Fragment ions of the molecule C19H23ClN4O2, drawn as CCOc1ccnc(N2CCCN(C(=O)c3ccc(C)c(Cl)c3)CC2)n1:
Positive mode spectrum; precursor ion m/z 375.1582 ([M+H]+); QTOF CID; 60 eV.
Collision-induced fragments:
(153.0109, 65) = C8H6ClO+
(125.0160, 100) = C7H6Cl+
(99.0002, 7)
(89.0395, 13) = C7H5+
Ion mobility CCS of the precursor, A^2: 183.7
